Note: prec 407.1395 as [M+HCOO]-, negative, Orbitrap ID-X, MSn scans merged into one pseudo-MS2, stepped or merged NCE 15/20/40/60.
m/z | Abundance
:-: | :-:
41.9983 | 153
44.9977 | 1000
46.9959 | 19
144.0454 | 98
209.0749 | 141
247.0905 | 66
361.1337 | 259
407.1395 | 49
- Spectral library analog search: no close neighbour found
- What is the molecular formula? C17H22N4O3S
- Which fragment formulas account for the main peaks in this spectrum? 361.1337 C17H21N4O3S-, 247.0905 C13H15N2OS-, 209.0749 C10H13N2OS-, 144.0454 C9H6NO-, 41.9983 CNO-
- What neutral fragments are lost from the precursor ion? CH2O2 (formic acid from the adduct) to 361.1337
- Are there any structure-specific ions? 41.9983 = cyanate
- Compound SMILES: CSCc1cccc(CNC(=O)NC2CCOC2c2nc(C)no2)c1
